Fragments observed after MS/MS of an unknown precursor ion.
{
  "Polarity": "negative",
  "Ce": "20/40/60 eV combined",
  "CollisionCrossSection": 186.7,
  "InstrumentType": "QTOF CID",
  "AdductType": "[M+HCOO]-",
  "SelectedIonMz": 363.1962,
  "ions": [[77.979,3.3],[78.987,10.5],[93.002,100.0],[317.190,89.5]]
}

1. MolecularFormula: C15H30N2O3S
2. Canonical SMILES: CC(C)CCC1CCCCN1C(=O)NC(C)CS(C)(=O)=O
